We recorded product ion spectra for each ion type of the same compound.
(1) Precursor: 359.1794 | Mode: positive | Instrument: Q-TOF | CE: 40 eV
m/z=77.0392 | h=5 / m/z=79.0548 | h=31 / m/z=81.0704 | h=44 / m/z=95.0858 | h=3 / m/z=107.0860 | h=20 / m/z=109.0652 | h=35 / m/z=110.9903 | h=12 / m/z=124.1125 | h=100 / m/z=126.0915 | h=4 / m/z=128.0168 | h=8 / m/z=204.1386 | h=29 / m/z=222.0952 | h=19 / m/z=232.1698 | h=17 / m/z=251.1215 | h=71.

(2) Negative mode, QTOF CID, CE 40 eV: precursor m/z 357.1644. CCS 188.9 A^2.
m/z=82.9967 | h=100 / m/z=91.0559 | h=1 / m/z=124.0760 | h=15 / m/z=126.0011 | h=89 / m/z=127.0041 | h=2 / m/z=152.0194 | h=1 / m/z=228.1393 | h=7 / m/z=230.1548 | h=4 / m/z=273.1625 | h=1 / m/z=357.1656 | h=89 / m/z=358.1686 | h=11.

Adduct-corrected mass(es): 358.1721 from 359.1794 as [M+H]+; 358.1717 from 357.1644 as [M-H]-.
Formula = C20H26N2O2S
Fragments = from the [M-H]- precursor, 230.1548 C15H20NO-, 228.1393 C15H18NO-, 126.0011 C5H4NOS-, 124.0760 C7H10NO-, 82.9967 C4H3S-
Smiles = O=C(NC1CCC2CCN(C(=O)C3CC34CCC4)C1C2)c1ccsc1
